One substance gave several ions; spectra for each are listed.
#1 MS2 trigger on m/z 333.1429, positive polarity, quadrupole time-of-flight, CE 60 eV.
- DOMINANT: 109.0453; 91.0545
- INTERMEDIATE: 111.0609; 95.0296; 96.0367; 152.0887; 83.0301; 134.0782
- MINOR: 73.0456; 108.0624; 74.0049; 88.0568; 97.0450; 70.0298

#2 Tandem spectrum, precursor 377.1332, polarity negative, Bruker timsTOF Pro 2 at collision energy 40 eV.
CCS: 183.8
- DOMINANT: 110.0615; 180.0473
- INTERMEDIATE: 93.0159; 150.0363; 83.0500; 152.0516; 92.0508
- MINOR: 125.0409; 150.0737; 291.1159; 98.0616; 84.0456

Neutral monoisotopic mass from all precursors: 332.1356 from 333.1429 as [M+H]+; 332.1350 from 377.1332 as [M+HCOO]-.
Formula: C15H19F3N2O3
Fragments: from the [M+HCOO]- precursor, 152.0516 C8H7FNO-, 150.0363 C8H5FNO-, 110.0615 C6H8NO-, 93.0159 C3H3F2O-, 83.0500 C5H7O-
Smiles: CC1(C(F)F)CN(C(=O)NCc2ccc(CO)c(F)c2)CCO1
Name: 2-(difluoromethyl)-N-{[3-fluoro-4-(hydroxymethyl)phenyl]methyl}-2-methylmorpholine-4-carboxamide
